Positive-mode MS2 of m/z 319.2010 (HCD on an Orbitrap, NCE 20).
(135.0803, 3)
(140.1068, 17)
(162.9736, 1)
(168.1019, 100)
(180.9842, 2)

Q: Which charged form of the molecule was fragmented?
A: [M+H]+
Q: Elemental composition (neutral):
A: C18H26N2O3
Q: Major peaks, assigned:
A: 168.1019 C9H14NO2+, 140.1068 C8H14NO+
Q: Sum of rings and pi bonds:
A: 7
Q: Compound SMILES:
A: CCOc1ccccc1CNC(=O)CN1CCCCCCC1=O
